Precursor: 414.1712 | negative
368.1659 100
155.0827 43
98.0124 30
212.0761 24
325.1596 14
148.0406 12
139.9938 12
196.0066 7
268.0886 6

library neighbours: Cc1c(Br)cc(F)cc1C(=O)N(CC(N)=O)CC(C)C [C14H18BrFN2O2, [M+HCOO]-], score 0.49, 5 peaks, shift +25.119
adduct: [M+HCOO]-
formula: C17H27N3O4S
smiles: CCN(CC)S(=O)(=O)c1ccc(C(=O)N(CC(N)=O)C(C)(C)C)cc1
instrument: Bruker timsTOF Pro 2
collision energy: 20/40/60 eV combined
ccs: 192.9
